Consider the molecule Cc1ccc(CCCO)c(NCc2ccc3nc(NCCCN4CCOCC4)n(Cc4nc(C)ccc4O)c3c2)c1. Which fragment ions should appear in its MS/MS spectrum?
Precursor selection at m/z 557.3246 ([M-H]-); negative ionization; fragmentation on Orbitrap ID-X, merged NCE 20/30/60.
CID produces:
<436.270, 100>
<146.097, 40>
<557.323, 35>
<164.108, 13>
<144.081, 12>
<271.156, 6>
<304.153, 5>
<130.066, 5>
<272.163, 5>
<144.056, 4>
<157.064, 3>
<241.145, 2>
